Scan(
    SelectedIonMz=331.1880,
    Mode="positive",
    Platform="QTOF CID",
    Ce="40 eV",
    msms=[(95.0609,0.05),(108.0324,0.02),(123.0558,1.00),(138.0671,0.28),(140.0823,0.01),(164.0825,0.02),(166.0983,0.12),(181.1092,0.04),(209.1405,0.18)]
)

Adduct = [M+H]+
Formula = C16H22N6O2
Fragments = 209.1405 C10H17N4O+; 166.0983 C8H12N3O+; 138.0671 C6H8N3O+; 123.0558 C6H7N2O+; 95.0609 C5H7N2+
Smiles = C(C)c1[nH]ncc1C(=O)N1CCN(c2nccc(OCC)n2)CC1
